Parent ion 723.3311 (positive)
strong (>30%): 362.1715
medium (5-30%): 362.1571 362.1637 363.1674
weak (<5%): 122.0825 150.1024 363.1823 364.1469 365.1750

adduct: [2M+H]+
formula: C16H25F2N3O2S
rdbe: 5
smiles: CN(CC1CCc2nccn2C1)S(=O)(=O)CC1CCCCC1(F)F
name: 1-(2,2-difluorocyclohexyl)-N-({5H,6H,7H,8H-imidazo[1,2-a]pyridin-6-yl}methyl)-N-methylmethanesulfonamide
instrument: Bruker timsTOF Pro 2
collision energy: 60 eV
ccs: 260.9
